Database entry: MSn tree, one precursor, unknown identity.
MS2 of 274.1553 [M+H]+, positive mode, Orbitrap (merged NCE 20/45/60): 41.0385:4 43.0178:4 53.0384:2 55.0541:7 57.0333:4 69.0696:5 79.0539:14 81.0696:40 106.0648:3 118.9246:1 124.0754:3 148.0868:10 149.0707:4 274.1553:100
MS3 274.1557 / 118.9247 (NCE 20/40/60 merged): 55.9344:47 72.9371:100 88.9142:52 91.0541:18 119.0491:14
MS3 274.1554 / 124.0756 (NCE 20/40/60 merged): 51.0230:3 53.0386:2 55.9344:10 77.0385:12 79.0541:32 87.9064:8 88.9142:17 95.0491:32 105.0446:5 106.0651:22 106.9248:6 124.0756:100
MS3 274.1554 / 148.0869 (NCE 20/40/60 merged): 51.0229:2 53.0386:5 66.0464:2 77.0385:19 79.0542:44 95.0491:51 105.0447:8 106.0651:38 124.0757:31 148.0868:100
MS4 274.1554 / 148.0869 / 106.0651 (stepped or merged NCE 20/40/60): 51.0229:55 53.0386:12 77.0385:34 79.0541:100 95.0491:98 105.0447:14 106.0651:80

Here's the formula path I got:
C15H20N3O2+, minus C7H10O2 gives C8H10N3+, minus CH2N2 gives C7H8N+
formula: C15H19N3O2
smiles: Cc1cc(C)nc(-c2noc(C3CCCOCC3)n2)c1
